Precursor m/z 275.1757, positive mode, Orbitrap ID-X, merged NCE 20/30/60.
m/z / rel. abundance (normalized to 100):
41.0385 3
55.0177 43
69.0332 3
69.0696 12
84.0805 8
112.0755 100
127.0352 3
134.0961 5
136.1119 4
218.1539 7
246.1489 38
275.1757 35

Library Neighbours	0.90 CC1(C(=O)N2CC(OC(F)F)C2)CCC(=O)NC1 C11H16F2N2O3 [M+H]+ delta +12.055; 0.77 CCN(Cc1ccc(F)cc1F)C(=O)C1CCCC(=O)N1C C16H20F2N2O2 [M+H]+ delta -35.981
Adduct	[M+H]+
Formula	C16H22N2O2
Fragments	246.1489 C15H20NO2+; 218.1539 C14H20NO+; 136.1119 C9H14N+; 134.0961 C9H12N+; 112.0755 C6H10NO+; 84.0805 C5H10N+; 69.0696 C5H9+; 55.0177 C3H3O+
Smiles	CCc1cc(NC(=O)C2(C)CCC(=O)NC2)ccc1C
